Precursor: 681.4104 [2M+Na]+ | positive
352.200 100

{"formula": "C19H27N3O2", "precursor_ion": "C38H54N6NaO4+", "instrument": "Bruker timsTOF Pro 2", "collision_energy": "40 eV", "ccs": "257.8"}
